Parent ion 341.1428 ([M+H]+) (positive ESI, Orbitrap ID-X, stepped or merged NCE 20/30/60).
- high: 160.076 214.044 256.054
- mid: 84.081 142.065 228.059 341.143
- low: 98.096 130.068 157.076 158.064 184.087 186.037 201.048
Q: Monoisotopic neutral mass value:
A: 340.1358
Q: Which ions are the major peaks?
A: 256.054 C13H10N3OS+; 228.059 C12H10N3S+; 214.044 C11H8N3S+
Q: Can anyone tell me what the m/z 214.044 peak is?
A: C11H8N3S+
Q: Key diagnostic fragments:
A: 84.081 = tetrahydropyridinium (piperidine type)
Q: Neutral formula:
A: C18H20N4OS
Q: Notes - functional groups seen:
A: amide; thioether; benzene ring; pyridine; piperidine
Q: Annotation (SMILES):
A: Cc1cc2nnc(SCC(=O)N3CCCCC3)n2c2ccccc12
